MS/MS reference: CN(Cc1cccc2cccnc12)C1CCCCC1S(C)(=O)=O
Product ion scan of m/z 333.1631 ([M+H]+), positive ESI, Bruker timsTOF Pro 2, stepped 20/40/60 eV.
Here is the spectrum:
Small (up to 5%) at m/z 116.0510,190.0904 [C8H16NO2S+].
Medium (5 to 30%) at m/z 115.0546,141.0576 [C10H7N+].
Large (over 30%) at m/z 142.0659 [C10H8N+],333.1641 [C18H25N2O2S+].
CCS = 170.7
